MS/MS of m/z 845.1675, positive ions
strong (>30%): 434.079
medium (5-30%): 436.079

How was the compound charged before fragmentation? [2M+Na]+. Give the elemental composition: C20H17N3O5S. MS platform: Bruker timsTOF Pro 2. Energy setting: 20 eV. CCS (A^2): 269.4.
